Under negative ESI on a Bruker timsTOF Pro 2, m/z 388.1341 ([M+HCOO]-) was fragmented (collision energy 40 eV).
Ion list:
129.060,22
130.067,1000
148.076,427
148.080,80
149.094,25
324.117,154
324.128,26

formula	C18H21N3O2S
fragments	324.117 C18H18N3OS-; 148.076 C9H10NO-; 130.067 C9H8N-
smiles	Cc1nc2c(s1)C(NC(=O)NC1c3ccccc3CC1O)CCC2
